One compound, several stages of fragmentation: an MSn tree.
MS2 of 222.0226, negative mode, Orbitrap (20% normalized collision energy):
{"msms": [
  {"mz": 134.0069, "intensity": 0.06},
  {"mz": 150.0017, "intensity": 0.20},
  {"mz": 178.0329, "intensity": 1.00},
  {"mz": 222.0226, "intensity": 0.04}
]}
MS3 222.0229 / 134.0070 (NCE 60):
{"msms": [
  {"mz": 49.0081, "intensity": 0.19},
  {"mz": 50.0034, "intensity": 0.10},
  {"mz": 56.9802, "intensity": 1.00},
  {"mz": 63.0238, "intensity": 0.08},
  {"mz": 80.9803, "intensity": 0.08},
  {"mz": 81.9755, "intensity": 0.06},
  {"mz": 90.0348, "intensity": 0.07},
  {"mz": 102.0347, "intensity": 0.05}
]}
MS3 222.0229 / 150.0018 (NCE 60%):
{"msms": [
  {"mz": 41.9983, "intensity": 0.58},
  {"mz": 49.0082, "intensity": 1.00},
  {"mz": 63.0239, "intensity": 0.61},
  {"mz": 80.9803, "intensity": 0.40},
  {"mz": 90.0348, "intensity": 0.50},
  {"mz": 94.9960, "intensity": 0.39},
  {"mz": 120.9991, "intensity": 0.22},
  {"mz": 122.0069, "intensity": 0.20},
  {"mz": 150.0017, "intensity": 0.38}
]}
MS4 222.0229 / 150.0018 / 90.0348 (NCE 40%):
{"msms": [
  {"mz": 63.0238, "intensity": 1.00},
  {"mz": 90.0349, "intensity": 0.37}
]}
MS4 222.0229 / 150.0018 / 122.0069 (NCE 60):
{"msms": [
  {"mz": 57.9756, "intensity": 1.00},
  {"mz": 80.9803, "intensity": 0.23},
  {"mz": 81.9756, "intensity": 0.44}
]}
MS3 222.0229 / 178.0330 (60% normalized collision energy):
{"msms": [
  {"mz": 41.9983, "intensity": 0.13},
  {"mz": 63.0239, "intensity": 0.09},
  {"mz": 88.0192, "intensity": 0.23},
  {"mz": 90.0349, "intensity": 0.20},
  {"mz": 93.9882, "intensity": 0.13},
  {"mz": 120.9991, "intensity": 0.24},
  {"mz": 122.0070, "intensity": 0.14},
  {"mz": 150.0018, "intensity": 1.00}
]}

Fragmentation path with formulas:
C10H8NO3S-, minus C3H4O3 gives C7H4NS-
C10H8NO3S-, minus C3H4O2 gives C7H4NOS-, minus COS gives C6H4N-
C10H8NO3S-, minus C3H4O2 gives C7H4NOS-, minus CO gives C6H4NS-
C10H8NO3S-, minus CO2 gives C9H8NOS-
adduct: [M-H]-
formula: C10H9NO3S
smiles: CCOc1ccnc2sc(C(=O)O)cc12
